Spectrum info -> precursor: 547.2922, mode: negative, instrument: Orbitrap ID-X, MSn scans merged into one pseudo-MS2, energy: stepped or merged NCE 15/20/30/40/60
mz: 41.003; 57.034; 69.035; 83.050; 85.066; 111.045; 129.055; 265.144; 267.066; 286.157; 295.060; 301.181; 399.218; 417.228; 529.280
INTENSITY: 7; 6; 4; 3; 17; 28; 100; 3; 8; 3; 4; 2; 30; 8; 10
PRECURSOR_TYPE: [M-H]-. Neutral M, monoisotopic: 548.2985. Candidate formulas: C30H44O9 (+1.7 ppm), C21H50Cl2N8S2 (+3.3 ppm), C27H47F2N2O3PS (-3.3 ppm), C21H41FN10O4S (-4.1 ppm), C22H47Cl2FN6O4 (-4.6 ppm); 133 CHNOPSFCl formulas within 5 ppm. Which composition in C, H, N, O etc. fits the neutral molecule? C30H44O9. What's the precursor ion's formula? C30H43O9-. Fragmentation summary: 529.280 C30H41O8-; 417.228 C24H33O6-; 399.218 C24H31O5-; 129.055 C6H9O3-; 111.045 C6H7O2-; 85.066 C5H9O-; 57.034 C3H5O-; 41.003 C2HO-. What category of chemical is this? Prenol lipids. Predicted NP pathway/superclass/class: Terpenoids > Triterpenoids. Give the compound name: 20-Hydroxylganoderic acid G. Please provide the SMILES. CC(CC(=O)CC(C)(O)C1CC(=O)C2(C)C3=C(C(=O)C(O)C12C)C1(C)CCC(O)C(C)(C)C1CC3O)C(=O)O.
